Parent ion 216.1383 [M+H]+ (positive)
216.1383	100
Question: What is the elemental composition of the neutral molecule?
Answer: C14H17NO
Question: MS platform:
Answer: Orbitrap ID-X
Question: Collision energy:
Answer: NCE 20
